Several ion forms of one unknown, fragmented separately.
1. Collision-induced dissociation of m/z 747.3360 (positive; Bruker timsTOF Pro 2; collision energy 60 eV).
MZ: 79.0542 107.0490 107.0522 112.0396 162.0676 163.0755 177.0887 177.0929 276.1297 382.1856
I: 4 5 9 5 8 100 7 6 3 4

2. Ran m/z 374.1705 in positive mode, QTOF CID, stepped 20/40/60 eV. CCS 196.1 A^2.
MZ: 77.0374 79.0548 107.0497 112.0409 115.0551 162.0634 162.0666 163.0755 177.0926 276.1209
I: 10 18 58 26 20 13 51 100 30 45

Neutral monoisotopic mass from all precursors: 373.1644 from 747.3360 as [2M+H]+, 373.1632 from 374.1705 as [M+H]+.
{"formula": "C19H23N3O5", "fragments": "from the [2M+H]+ precursor, 177.0929 C11H13O2+, 163.0755 C10H11O2+, 162.0676 C8H8N3O+, 112.0396 C5H6NO2+, 107.0490 C7H7O+", "name": "2-[2-methoxy-4-(prop-1-en-1-yl)phenoxy]-N-methyl-N-{[(5-methyl-1,2-oxazol-3-yl)carbamoyl]methyl}acetamide", "smiles": "CC=Cc1ccc(OCC(=O)N(C)CC(=O)Nc2cc(C)on2)c(OC)c1"}
